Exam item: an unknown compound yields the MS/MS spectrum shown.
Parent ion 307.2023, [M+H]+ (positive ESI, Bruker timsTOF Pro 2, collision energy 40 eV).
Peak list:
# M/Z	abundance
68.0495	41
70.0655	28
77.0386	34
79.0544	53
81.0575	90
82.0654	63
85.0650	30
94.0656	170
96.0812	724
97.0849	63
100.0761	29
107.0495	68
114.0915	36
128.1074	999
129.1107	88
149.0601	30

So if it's [M+H]+, the molecule itself is 307.2023 - 1.0073 = 306.1950 Da.
At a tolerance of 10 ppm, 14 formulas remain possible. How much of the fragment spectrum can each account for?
C10H26N8OS 0.0 ppm, 89%
C17H26N2O3 +2.2 ppm, 94%
C11H27N6O2P +5.6 ppm, 89%
Scoring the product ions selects C17H26N2O3 (mass error +2.2 ppm, RDBE 6).
Fragment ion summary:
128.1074 C7H14NO+, loss of C10H13NO2
114.0915 C6H12NO+, loss of C11H15NO2
107.0495 C7H7O+, loss of C10H20N2O2
96.0812 C6H10N+, loss of C11H17NO3
94.0656 C6H8N+, loss of C11H19NO3
82.0654 C5H8N+, loss of C12H19NO3
81.0575 C5H7N+, loss of C12H20NO3
79.0544 C6H7+, loss of C11H20N2O3
68.0495 C4H6N+, loss of C13H21NO3
Compound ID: N-{[(2S,4S)-4-methoxy-1-methylpyrrolidin-2-yl]methyl}-N-methyl-3-phenoxypropanamide; molecular formula C17H26N2O3; SMILES COC1CC(CN(C)C(=O)CCOc2ccccc2)N(C)C1
